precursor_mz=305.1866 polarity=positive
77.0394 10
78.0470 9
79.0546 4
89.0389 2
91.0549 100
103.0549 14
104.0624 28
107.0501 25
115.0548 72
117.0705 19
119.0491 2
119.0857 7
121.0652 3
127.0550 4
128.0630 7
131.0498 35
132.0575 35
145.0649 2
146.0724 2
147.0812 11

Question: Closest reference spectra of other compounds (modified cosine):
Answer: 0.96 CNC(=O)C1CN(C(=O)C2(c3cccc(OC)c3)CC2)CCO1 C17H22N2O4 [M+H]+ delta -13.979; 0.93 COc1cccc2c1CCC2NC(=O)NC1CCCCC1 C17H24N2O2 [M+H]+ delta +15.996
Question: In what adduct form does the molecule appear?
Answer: [M+H]+
Question: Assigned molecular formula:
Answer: C17H24N2O3
Question: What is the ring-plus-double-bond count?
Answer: 7
Question: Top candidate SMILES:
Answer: O(C)c1ccccc1C=CCN1CCCC(O)(CC(N)=O)C1
Question: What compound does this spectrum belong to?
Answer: 2-{3-hydroxy-1-[3-(2-methoxyphenyl)prop-2-en-1-yl]piperidin-3-yl}acetamide
Question: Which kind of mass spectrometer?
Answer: Bruker timsTOF Pro 2
Question: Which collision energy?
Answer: 60 eV
Question: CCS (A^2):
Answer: 177.5
